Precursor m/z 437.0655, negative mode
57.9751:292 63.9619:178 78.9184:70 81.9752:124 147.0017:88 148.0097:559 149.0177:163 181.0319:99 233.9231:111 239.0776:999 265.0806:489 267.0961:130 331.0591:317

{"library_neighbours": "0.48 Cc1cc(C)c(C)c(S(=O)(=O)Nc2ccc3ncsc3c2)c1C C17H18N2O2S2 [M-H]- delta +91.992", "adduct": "[M-H]-", "neutral_mass": "438.0742", "formula": "C19H22N2O4S3", "precursor_ion": "C19H21N2O4S3-", "groups": "sulfone; aniline nitrogen; sulfonamide; benzene ring; thiazole", "name": "2,4,5-TRIMETHYL-N-[2-(PROPANE-1-SULFONYL)-1,3-BENZOTHIAZOL-6-YL]BENZENE-1-SULFONAMIDE", "smiles": "CCCS(=O)(=O)c1nc2ccc(NS(=O)(=O)c3cc(C)c(C)cc3C)cc2s1", "instrument": "Orbitrap ID-X", "collision_energy": "NCE 60%"}
